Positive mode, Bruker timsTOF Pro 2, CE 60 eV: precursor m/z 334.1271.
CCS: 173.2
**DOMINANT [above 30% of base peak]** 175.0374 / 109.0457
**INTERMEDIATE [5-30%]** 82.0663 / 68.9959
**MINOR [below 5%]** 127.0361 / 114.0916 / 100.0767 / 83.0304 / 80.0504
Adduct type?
[M+H]+
Molecular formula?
C15H18F3NO4
What's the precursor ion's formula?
C15H19F3NO4+
Annotate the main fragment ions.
175.0374 C8H6F3O+; 82.0663 C5H8N+; 68.9959 C3HO2+
Count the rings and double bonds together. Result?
6
Title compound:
1-[(2S,4S)-2-(hydroxymethyl)-4-methoxypyrrolidin-1-yl]-2-[4-(trifluoromethoxy)phenyl]ethan-1-one
2D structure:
COC1CC(CO)N(C(=O)Cc2ccc(OC(F)(F)F)cc2)C1
